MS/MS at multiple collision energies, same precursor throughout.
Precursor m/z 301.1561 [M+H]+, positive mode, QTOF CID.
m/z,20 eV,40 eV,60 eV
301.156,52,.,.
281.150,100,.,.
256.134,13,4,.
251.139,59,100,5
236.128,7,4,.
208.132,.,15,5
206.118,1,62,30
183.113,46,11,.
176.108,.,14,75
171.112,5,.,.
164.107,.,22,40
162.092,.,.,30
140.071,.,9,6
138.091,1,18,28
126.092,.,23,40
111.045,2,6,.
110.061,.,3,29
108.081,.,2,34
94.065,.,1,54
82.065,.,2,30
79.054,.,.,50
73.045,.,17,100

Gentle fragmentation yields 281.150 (C14H21N2O4+) as the main ion, while stronger fragmentation makes 73.045 (C4H6F+) the main ion.
1. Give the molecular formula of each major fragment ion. 281.150 C14H21N2O4+; 256.134 C13H19FNO3+; 251.139 C13H19N2O3+; 208.132 C12H18NO2+; 206.118 C12H16NO2+; 176.108 C8H15FNO2+; 138.091 C8H12NO+; 126.092 C7H12NO+
2. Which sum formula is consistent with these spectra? C14H21FN2O4
3. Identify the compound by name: (3aR,7aR)-2-(4-fluorooxane-4-carbonyl)-octahydropyrano[3,4-c]pyrrole-7a-carboxamide
4. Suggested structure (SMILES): NC(=O)C12CCOCC1CN(C(=O)C1(F)CCOCC1)C2
